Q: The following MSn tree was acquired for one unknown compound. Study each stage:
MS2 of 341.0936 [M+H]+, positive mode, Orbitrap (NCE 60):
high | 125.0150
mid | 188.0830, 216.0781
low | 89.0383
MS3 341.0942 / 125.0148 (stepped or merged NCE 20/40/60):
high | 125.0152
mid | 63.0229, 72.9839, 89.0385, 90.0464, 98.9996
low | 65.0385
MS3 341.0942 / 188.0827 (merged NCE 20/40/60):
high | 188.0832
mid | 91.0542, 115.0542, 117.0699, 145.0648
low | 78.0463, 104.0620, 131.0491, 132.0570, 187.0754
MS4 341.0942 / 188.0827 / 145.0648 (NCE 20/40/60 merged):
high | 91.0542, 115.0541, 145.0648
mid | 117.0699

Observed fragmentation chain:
C20H18ClO3+, minus C13H12O3 gives C7H6Cl+
C20H18ClO3+, minus C8H6ClO gives C12H12O2+, minus C2H3O gives C10H9O+
Suggest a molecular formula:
C20H17ClO3
2D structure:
O=c1oc2cc(OCc3ccccc3Cl)ccc2c2c1CCCC2
